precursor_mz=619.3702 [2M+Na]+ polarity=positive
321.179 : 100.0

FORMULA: C15H26N2O4
FRAGMENTS: 321.179 C15H26N2NaO4+
RDBE: 4
INSTRUMENT: Bruker timsTOF Pro 2
COLLISION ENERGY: 20 eV
CCS: 245.5
